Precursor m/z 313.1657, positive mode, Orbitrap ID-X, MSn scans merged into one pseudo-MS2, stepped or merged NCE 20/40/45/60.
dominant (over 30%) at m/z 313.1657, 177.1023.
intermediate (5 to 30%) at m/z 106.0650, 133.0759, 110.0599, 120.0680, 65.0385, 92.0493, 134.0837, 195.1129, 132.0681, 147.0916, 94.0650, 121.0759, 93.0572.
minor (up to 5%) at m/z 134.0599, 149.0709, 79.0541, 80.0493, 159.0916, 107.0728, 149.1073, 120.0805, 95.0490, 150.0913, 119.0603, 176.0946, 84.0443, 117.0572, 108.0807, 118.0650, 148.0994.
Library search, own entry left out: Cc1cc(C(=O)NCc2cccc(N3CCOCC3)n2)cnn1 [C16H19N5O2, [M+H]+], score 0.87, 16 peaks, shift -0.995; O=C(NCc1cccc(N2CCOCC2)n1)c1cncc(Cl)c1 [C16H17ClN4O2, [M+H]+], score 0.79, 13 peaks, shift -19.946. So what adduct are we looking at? [M+H]+. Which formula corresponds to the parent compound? C17H20N4O2. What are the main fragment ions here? 177.1023 C10H13N2O+; 133.0759 C8H9N2+; 120.0680 C7H8N2+. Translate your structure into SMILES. Cc1cccc(C(=O)NCc2cccc(N3CCOCC3)n2)n1.
